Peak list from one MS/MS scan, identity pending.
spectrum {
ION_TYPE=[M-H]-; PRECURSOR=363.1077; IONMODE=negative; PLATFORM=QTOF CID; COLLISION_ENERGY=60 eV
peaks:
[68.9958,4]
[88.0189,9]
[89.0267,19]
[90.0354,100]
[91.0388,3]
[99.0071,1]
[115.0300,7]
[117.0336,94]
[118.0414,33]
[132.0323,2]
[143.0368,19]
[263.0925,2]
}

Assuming [M-H]-, what neutral mass results? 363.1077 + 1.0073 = 364.1150 Da.
formula_candidates=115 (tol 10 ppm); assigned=C17H15F3N4O2; error=+0.7 ppm; rdbe=11
Peak-by-peak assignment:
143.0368 C7H3N4-, loss of C10H11F3O2
118.0414 C6H4N3-, loss of C11H10F3NO2
117.0336 C8H5O-, loss of C9H9F3N4O
68.9958 CF3-, loss of C16H14N4O2
Explained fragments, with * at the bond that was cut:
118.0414 *c1ccc2[nH]nnc2c1
68.9958 *C(F)(F)F
Assigned: N-({4-[(2,2,2-trifluoroethoxy)methyl]phenyl}methyl)-1H-1,2,3-benzotriazole-5-carboxamide / C17H15F3N4O2 / O=C(NCc1ccc(COCC(F)(F)F)cc1)c1ccc2[nH]nnc2c1
